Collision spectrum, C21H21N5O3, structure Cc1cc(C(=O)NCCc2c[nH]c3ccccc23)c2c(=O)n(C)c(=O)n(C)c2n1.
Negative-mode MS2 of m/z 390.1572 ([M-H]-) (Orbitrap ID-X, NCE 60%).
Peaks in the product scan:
peak 41.998 11 <CNO->, peak 147.056 8, peak 175.038 2, peak 190.061 100 <C9H8N3O2->, peak 204.077 12 <C10H10N3O2->
